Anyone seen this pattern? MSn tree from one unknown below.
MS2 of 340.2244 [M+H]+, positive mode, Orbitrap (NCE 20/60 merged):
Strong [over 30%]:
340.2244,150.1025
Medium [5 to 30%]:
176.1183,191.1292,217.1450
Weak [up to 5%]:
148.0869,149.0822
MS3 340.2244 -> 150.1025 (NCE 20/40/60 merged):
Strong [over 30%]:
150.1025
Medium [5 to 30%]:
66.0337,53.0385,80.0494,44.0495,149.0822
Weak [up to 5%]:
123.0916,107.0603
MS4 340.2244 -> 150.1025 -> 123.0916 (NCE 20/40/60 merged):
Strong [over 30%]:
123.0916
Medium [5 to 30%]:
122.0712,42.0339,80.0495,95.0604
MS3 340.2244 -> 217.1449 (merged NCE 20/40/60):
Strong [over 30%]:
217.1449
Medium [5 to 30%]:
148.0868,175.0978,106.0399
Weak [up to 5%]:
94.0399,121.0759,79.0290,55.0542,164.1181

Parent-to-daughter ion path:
C18H26N7+ -(C10H14N4)-> C8H12N3+ -(CHN)-> C7H11N2+
C18H26N7+ -(C6H9N3)-> C12H17N4+
Question: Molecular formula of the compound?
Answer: C18H25N7
Question: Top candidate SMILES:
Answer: Cc1ncnc(N2CCN(c3ccnc(N4CCCC4)n3)CC2)c1C
